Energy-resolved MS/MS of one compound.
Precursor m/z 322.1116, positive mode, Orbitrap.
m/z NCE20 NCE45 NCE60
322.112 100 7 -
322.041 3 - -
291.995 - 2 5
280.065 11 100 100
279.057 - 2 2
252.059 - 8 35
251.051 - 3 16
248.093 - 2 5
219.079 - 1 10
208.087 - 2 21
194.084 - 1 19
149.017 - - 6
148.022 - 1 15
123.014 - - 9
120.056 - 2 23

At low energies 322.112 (C17H16N5S+) dominates the spectrum; 280.065 (C14H10N5S+) does so at high energies.
Adduct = [M+H]+
Fragments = 280.065 C14H10N5S+
Formula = C17H15N5S
Smiles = CCCSc1nc2ccccc2c2nc(-c3cccnc3)nn12
